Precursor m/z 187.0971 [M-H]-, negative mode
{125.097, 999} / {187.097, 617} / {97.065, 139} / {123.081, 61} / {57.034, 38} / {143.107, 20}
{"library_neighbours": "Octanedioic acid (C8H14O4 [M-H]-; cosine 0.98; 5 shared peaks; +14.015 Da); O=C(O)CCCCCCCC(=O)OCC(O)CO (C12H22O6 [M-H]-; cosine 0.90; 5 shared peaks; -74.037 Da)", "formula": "C9H16O4", "np_class": "Fatty acids; Fatty Acids and Conjugates; Dicarboxylic acids", "name": "azelaic acid", "smiles": "O=C(O)CCCCCCCC(=O)O", "reported_from": "Homo sapiens, Fritillaria monantha, Fritillaria hupehensis", "instrument": "Orbitrap ID-X", "collision_energy": "NCE 20/30/60 merged"}
